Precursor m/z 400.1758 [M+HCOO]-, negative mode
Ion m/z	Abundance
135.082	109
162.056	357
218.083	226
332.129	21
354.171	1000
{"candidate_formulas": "C21H25NO4 (-2.1 ppm), C14H25ClF3N5 (+7.1 ppm), C11H23F6N5O (-8.7 ppm); 45 CHNOPSFCl formulas within 10 ppm", "formula": "C21H25NO4", "precursor_ion": "C22H26NO6-", "fragments": "354.171 C21H24NO4-; 218.083 C12H12NO3-; 162.056 C9H8NO2-; 135.082 C9H11O-", "neutral_losses": "CH2O2 (formic acid from the adduct) to 354.171", "rdbe": "10", "groups": "lactam, alcohol, benzene ring", "smiles": "Cc1ccc(C)c(OCC(O)COc2ccc3c(c2)NC(=O)CC3)c1C", "instrument": "Bruker timsTOF Pro 2", "collision_energy": "20 eV", "ccs": "193.8"}
